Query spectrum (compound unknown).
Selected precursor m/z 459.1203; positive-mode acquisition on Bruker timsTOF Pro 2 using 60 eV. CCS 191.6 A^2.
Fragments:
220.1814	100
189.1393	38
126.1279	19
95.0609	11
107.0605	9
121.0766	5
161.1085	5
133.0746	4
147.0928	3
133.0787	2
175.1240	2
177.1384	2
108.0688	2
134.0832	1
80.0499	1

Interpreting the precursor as [M+H]+ gives M = 459.1203 - 1.0073, i.e. 458.1130 Da.
The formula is C22H24BrFN4O (+2.8 ppm, RDBE 12).
With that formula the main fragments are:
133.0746 C8H9N2+, loss of C14H16BrFN2O
126.1279 C8H16N+, loss of C14H9BrFN3O
107.0605 C6H7N2+, loss of C16H18BrFN2O
95.0609 C5H7N2+, loss of C17H18BrFN2O
Give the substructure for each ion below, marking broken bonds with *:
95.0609 *N(*)c1ccncc1
Verdict: 6-bromo-4-fluoro-N-methyl-N-{2-[1-(pyridin-4-yl)piperidin-4-yl]ethyl}-1H-indole-2-carboxamide, formula C22H24BrFN4O, SMILES CN(CCC1CCN(c2ccncc2)CC1)C(=O)c1cc2c(F)cc(Br)cc2[nH]1.
